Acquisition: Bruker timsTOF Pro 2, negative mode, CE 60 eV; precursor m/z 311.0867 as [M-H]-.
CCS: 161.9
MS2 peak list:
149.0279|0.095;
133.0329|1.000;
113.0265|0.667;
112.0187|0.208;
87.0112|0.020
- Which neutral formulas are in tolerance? C17H13F5 (+0.8 ppm), C14H17FN2O3S (-1.3 ppm), C12H17ClN6S (+5.1 ppm); 57 CHNOPSFCl formulas within 10 ppm
- What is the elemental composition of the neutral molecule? C14H17FN2O3S
- Proposed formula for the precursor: C14H16FN2O3S-
- Structural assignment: CC1CN(S(=O)(=O)c2c[nH]c3cccc(F)c23)CC1CO
